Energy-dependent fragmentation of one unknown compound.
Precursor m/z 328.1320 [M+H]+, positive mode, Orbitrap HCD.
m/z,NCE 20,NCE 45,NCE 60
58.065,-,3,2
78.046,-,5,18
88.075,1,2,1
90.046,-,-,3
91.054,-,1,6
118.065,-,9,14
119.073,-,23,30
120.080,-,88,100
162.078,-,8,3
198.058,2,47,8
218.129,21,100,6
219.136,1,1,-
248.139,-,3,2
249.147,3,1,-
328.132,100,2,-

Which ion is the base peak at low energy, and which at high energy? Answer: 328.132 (C14H22N3O4S+) and 120.080 (C8H10N+), respectively.
Fragment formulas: 218.129 C12H16N3O+; 198.058 C9H12NO2S+; 120.080 C8H10N+; 119.073 C8H9N+; 118.065 C8H8N+; 78.046 C6H6+
Formula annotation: C14H21N3O4S
Which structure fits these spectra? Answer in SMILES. CN(c1cccc(CNC(=O)NC2(C)COC2)c1)S(C)(=O)=O
Substance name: 1-{[3-(N-methylmethanesulfonamido)phenyl]methyl}-3-(3-methyloxetan-3-yl)urea
